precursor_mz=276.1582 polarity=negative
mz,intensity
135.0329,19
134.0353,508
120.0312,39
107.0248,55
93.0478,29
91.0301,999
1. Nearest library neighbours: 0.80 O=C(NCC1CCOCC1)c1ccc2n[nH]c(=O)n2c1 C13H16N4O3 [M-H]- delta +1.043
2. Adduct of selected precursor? [M-H]-
3. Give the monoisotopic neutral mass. 277.1651
4. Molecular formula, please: C12H19N7O
5. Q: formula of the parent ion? C12H18N7O-
6. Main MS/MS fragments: 120.0312 C4H2N5-
7. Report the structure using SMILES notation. CCN(CC(=O)NC(C)(C)C)c1ccc2nnnn2n1
8. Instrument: Bruker timsTOF Pro 2
9. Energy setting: 60 eV
10. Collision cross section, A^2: 165.8
